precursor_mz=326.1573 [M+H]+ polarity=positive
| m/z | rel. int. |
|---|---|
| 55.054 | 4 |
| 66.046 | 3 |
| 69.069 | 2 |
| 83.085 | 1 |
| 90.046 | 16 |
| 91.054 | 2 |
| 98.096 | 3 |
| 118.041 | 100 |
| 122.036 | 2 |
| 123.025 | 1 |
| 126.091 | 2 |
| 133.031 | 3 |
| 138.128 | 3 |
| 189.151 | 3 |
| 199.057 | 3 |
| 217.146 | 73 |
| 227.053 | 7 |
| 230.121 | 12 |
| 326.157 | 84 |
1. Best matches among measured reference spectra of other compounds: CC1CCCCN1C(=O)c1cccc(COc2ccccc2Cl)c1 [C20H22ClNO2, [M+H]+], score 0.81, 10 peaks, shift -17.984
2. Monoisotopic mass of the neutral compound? 325.1500
3. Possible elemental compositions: C20H23NOS (0.0 ppm), C10H21F2N7OS (+1.2 ppm), C9H20FN7O5 (-3.0 ppm), C14H26Cl2FN3 (+3.8 ppm); 16 CHNOPSFCl formulas within 5 ppm
4. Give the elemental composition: C20H23NOS
5. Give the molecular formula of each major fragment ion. 227.053 C14H11OS+; 217.146 C14H19NO+; 118.041 C8H6O+; 90.046 C7H6+; 55.054 C4H7+
6. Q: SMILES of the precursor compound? O=C(c1ccc(CSc2ccccc2)cc1)N1CCCCCC1
7. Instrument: Orbitrap ID-X
8. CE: stepped or merged NCE 20/45/60
